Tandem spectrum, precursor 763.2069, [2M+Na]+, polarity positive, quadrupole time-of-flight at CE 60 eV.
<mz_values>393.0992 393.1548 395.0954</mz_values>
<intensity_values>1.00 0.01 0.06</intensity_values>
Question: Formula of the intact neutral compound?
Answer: C20H19ClN2O3
